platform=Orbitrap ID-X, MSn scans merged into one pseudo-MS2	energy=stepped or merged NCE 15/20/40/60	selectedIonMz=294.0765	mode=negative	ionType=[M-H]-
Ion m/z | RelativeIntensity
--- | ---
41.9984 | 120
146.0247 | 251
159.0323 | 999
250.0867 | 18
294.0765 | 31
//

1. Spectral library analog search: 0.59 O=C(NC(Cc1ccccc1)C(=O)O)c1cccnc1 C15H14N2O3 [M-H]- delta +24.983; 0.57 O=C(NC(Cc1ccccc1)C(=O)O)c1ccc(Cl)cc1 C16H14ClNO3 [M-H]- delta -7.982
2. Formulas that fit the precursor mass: C12H22ClNOS2 (+2.2 ppm), C18H14FNS (+2.3 ppm), C17H13NO4 (-2.3 ppm); 20 CHNOPSFCl formulas within 5 ppm
3. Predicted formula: C17H13NO4
4. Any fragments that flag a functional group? 41.9984 = cyanate
5. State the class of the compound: Organic acids and derivatives > Carboxylic acids and derivatives
6. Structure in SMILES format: O=C(O)C(Cc1ccccc1)N1C(=O)c2ccccc2C1=O
